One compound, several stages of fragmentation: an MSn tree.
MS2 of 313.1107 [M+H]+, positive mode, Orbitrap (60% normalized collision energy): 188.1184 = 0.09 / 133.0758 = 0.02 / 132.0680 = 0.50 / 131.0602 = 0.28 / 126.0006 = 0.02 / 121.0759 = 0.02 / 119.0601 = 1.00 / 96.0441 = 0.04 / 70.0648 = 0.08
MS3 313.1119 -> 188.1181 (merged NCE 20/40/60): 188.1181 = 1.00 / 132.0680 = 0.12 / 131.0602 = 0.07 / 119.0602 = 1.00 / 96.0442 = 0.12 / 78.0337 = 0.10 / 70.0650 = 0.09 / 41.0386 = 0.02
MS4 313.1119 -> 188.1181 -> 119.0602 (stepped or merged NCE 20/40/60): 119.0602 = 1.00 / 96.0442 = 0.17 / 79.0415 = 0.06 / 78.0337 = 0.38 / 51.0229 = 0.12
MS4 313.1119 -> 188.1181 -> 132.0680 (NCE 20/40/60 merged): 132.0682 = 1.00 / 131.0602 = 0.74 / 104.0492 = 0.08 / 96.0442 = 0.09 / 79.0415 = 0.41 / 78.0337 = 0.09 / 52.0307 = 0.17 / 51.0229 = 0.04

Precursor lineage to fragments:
C16H17N4OS+ -(C5H3NOS)-> C11H14N3+ -(C4H7N)-> C7H7N2+
C16H17N4OS+ -(C5H3NOS)-> C11H14N3+ -(C3H6N)-> C8H8N2+
1. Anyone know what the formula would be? C16H16N4OS
2. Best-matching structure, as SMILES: O=C(Nc1cccs1)N(Cc1cnc2ccccn12)C1CC1
